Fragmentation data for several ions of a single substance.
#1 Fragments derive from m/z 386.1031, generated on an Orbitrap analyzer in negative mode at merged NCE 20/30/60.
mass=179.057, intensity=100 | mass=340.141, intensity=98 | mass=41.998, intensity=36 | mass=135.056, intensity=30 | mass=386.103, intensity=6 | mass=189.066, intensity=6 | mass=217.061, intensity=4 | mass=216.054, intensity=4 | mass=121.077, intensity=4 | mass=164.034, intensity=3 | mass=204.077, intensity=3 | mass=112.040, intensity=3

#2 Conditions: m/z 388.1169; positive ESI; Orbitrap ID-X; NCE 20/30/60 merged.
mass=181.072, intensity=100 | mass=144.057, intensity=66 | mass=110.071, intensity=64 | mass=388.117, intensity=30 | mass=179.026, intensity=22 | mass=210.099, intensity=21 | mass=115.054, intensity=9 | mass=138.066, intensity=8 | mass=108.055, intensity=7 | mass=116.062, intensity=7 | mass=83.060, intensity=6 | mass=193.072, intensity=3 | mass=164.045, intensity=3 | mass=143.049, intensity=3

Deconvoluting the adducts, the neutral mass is 387.1104 from 386.1031 as [M-H]-, 387.1096 from 388.1169 as [M+H]+.
Deduce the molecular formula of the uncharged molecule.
C18H18ClN5O3
Fragmentation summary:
from the [M+H]+ precursor, 210.099 C8H12N5O2+, 181.072 C7H9N4O2+, 179.026 C10H8ClO+, 115.054 C9H7+, 110.071 C5H8N3+
Write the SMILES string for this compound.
c1(Cl)ccc(C2CC2C(=O)NCC2(c3nccn3C)NC(=O)NC2=O)cc1
